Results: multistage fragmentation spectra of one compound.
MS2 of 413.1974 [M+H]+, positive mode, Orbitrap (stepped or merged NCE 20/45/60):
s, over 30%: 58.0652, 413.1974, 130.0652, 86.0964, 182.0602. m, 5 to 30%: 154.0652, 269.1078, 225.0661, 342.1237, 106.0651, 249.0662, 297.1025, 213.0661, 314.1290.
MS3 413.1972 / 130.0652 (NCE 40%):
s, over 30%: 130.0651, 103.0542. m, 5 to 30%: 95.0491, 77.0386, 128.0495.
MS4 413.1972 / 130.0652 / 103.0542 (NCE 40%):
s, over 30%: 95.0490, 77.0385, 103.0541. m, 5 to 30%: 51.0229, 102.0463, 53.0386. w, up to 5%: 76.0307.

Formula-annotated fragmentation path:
C25H25N4O2+, minus C16H17N3O2 gives C9H8N+, minus CHN gives C8H7+
- What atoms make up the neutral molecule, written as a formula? C25H24N4O2
- Annotation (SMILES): CN(C)CCCn1cc(C2=C(c3c[nH]c4ccccc34)C(=O)NC2=O)c2ccccc21
- Name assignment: bisindolylmaleimide i
